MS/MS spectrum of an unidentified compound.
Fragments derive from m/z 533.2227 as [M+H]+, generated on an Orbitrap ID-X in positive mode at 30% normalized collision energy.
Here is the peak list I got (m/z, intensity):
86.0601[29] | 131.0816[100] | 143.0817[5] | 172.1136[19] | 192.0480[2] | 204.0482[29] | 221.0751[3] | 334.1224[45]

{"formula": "C26H33FN4O5S", "groups": "amide; phenol; alcohol; benzene ring; pyrrolidine; thiazole", "smiles": "Cc1ncsc1-c1ccc(CNC(=O)C2CC(O)CN2C(=O)C(NC(=O)C2(F)CC2)C(C)(C)C)c(O)c1"}
